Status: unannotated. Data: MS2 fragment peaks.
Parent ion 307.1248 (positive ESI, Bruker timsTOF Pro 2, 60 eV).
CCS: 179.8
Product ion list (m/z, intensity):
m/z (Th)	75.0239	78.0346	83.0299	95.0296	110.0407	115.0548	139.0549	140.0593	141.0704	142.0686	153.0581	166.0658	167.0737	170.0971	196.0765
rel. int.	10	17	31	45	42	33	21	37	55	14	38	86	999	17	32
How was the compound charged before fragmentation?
[M+H]+
Which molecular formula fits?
C19H15FN2O
Common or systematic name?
N-(3-fluorophenyl)-2-methyl-3-(pyridin-2-yl)benzamide
Suggested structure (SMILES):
Cc1c(C(=O)Nc2cccc(F)c2)cccc1-c1ccccn1
